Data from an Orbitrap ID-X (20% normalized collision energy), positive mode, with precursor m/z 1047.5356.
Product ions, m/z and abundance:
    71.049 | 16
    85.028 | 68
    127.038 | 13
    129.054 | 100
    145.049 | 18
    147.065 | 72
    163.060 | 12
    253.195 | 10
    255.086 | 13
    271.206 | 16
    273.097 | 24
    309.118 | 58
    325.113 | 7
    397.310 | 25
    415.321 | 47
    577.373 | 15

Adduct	[M+H]+
Formula	C51H82O22
Name	Zingiberen newsaponin
Smiles	CC1CCC2(OC1)OC1CC3C4CC=C5CC(OC6OC(CO)C(OC7OC(CO)C(O)C(OC8OC(CO)C(O)C(O)C8O)C7O)C(O)C6OC6OC(C)C(O)C(O)C6O)CCC5(C)C4CCC3(C)C1C2C
Main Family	Zygophyllaceae
